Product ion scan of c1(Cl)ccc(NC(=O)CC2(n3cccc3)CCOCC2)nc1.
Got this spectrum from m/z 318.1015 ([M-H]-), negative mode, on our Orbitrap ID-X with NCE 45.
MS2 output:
```
66.034;100% "C4H4N-"
93.034;15%
123.045;6% "C7H7O2-"
127.006;33%
```
